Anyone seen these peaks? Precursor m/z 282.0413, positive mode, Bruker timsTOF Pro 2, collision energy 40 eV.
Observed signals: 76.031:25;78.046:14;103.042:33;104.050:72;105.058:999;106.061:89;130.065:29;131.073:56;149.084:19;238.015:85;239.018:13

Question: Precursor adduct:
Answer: [M+H]+
Question: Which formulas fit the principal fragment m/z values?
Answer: 238.015 C8H7F3NO2S+, 131.073 C9H9N+, 105.058 C7H7N+, 104.050 C7H6N+, 103.042 C7H5N+
Question: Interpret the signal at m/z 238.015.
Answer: C8H7F3NO2S+
Question: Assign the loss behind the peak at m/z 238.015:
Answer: C2H4O
Question: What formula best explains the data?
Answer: C10H10F3NO3S
Question: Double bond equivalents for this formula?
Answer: 5
Question: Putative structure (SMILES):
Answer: O=S(=O)(c1ccc(N2CC(O)C2)cc1)C(F)(F)F
